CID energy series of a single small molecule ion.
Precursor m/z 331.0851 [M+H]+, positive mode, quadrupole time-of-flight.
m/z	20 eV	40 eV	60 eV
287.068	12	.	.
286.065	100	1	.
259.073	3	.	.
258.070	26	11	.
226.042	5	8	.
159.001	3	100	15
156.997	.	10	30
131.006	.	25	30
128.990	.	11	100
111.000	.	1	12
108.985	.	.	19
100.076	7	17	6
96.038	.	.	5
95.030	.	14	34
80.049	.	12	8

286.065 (C13H14ClFNO3+) dominates at low energy and 128.990 (C6H3ClF+) at high energy.
- What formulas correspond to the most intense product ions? 286.065 C13H14ClFNO3+; 258.070 C12H14ClFNO2+; 159.001 C7H5ClFO+; 131.006 C6H5ClF+; 128.990 C6H3ClF+; 111.000 C6H4Cl+; 100.076 C5H10NO+; 95.030 C6H4F+
- Best-fit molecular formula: C14H16ClFN2O4
- SMILES: COC1CC(C(N)=O)N(C(=O)COc2ccc(F)c(Cl)c2)C1
